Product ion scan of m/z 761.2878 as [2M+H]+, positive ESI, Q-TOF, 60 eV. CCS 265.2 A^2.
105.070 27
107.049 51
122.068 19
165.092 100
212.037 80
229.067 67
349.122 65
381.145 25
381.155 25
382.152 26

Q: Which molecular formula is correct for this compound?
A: C18H24N2O5S
Q: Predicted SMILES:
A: COCc1ccc(C2CCCN2CCOc2ccc(S(N)(=O)=O)cc2)o1
Q: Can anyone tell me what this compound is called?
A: 4-(2-{2-[5-(methoxymethyl)furan-2-yl]pyrrolidin-1-yl}ethoxy)benzene-1-sulfonamide
